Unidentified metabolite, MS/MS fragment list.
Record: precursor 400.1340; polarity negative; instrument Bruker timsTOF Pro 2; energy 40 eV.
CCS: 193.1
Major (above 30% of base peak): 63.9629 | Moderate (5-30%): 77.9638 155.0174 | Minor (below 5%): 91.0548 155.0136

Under [M-H]-, neutral M equals 400.1340 + 1.0073 = 401.1413 Da.
Formula: C20H23N3O4S, +0.9 ppm, RDBE 11 (one of 133 candidates at 10 ppm).
Top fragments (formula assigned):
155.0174 C7H7O2S-, loss of C13H15N3O2
91.0548 C7H7-, loss of C13H15N3O4S
77.9638 NO2S-, loss of C20H22N2O2
63.9629 O2S-, loss of C20H22N3O2
Likely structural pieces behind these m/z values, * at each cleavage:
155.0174 *S(=O)(=O)Cc1ccccc1
91.0548 *Cc1ccccc1
77.9638 *NS(*)(=O)=O
Assigned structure COc1cc(OC)cc(C(NS(=O)(=O)Cc2ccccc2)c2nccn2C)c1; molecular formula C20H23N3O4S.
Some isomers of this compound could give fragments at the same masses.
